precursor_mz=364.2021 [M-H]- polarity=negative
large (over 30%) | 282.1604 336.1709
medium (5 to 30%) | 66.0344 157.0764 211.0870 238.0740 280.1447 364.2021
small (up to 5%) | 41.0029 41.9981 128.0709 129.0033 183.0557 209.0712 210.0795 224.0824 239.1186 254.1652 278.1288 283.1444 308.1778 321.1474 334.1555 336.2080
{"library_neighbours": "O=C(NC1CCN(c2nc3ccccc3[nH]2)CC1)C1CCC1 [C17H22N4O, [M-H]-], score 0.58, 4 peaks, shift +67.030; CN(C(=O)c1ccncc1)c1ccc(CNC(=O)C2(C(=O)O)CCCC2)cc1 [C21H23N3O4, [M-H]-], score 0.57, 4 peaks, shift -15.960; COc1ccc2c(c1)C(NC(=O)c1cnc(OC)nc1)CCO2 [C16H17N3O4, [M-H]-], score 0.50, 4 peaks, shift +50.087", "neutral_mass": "365.2103", "formula": "C22H27N3O2", "smiles": "Cc1ccc2c(C(=O)N3CCCCCC3)cc(NC(=O)C3CCC3)cc2n1", "name": "N-[5-(AZEPANE-1-CARBONYL)-2-METHYLQUINOLIN-7-YL]CYCLOBUTANECARBOXAMIDE", "instrument": "Orbitrap ID-X", "collision_energy": "NCE 60%"}
